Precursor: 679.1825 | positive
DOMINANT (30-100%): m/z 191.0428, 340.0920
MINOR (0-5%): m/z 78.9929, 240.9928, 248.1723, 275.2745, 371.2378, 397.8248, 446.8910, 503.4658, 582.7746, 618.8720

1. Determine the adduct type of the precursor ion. [2M+H]+
2. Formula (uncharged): C12H16F3N3O3S
3. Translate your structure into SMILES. CCn1cc(C(=O)N(C)C2CCS(=O)(=O)C2)c(C(F)(F)F)n1
4. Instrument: Bruker timsTOF Pro 2
5. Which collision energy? 20/40/60 eV combined
6. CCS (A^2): 232.3
